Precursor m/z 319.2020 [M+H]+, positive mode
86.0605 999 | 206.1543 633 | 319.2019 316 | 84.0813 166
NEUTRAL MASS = 318.1943
FORMULA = C18H26N2O3
GROUPS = amide, secondary amine, benzene ring, piperidine, morpholine
SMILES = Cc1ccc(C)c(OC2CCN(C(=O)C3COCCN3)CC2)c1
INSTRUMENT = Bruker timsTOF Pro 2
COLLISION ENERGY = stepped 20/40/60 eV
CCS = 177.5
